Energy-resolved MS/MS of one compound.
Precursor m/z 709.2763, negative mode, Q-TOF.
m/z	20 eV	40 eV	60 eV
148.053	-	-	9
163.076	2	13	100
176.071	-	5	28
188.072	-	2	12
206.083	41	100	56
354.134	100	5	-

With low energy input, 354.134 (C20H20NO5-) is the prominent product ion; with high energy input, 163.076 (C10H11O2-) is.
Question: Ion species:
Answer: [2M-H]-
Question: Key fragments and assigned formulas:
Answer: 354.134 C20H20NO5-, 206.083 C11H12NO3-, 188.072 C11H10NO2-, 176.071 C10H10NO2-, 163.076 C10H11O2-
Question: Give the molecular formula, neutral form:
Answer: C20H21NO5
Question: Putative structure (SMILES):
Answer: COc1ccc2c(c1)OCC(C(=O)NCC(C(=O)O)c1ccccc1)C2
